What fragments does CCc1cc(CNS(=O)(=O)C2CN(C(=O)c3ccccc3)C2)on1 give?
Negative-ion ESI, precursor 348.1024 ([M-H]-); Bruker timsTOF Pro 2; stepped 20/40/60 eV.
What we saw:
120.045 385 C7H6NO-
160.077 326 C10H10NO-
189.034 152 C6H9N2O3S-
224.039 96 C10H10NO3S-
239.049 33 C10H11N2O3S-
284.142 41
348.103 999 C16H18N3O4S-
